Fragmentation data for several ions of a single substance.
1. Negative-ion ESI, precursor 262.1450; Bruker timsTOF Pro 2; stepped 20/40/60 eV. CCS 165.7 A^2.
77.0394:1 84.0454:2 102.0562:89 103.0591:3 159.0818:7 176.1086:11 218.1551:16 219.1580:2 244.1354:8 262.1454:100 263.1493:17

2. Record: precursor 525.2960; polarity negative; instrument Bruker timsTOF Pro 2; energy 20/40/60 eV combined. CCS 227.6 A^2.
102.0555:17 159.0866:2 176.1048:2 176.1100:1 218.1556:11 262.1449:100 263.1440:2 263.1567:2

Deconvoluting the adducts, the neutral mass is 263.1523 from 262.1450 as [M-H]-; 263.1516 from 525.2960 as [2M-H]-.
Molecular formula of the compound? C15H21NO3. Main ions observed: from the [2M-H]- precursor, 262.1449 C15H20NO3-, 218.1556 C14H20NO-, 102.0555 C4H8NO2-. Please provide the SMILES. CC(C)(CC(=O)NCCCC(=O)O)c1ccccc1.
